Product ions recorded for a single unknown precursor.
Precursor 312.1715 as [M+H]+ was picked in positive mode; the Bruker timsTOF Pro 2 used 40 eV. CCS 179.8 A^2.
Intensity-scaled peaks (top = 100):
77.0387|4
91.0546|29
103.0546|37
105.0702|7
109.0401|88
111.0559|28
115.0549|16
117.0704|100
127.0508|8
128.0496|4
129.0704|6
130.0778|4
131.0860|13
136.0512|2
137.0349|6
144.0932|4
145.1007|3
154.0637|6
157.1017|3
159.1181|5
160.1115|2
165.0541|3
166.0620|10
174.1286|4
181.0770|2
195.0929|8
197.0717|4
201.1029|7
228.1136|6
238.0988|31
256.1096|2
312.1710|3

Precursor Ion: C18H22N3O2+
Diagnostic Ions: 91.0546 = benzyl/tropylium
Formula: C18H21N3O2
Rdbe: 10
Groups: amide; methoxy; benzene ring; pyrrolidine; pyrimidine
Smiles: COc1nccc(C(=O)N2CC(c3ccccc3)CC2(C)C)n1
